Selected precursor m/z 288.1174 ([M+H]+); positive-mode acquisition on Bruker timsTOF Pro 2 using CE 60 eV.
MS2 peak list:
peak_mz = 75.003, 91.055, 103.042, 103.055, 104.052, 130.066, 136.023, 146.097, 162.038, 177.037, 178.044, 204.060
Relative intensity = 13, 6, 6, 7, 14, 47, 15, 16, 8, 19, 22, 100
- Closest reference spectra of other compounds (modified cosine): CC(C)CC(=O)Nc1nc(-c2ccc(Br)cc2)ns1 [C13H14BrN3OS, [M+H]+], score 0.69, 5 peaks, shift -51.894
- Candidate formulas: C12H18FN3O2S (-0.9 ppm), C9H16F3N3O4 (+2.9 ppm), C15H17N3OS (+3.1 ppm), C9H19F2N3O3S (-4.9 ppm), C9H17ClF3N5 (-8.1 ppm); 30 CHNOPSFCl formulas within 10 ppm
- Proposed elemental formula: C15H17N3OS
- Report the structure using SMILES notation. CC(C)c1ccc(-c2nnc(NC(=O)C3CC3)s2)cc1
